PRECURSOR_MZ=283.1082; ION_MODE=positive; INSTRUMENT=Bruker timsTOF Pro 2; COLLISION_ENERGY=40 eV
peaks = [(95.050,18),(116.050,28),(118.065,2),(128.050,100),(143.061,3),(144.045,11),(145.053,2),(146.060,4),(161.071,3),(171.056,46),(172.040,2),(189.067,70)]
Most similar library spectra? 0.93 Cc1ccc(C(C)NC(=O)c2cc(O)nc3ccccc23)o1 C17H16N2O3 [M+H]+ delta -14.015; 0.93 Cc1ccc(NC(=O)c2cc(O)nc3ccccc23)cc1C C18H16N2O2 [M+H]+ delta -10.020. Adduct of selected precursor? [M+H]+. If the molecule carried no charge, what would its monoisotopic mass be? 282.1004. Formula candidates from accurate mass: C7H16FN6O3P (+1.3 ppm), C16H14N2O3 (+1.7 ppm), C15H19ClO3 (-4.8 ppm); 32 CHNOPSFCl formulas within 10 ppm. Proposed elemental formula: C16H14N2O3. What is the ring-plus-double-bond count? 11. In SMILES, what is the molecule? c1(C(=O)NC(C)c2ccco2)cc(O)nc2ccccc12.
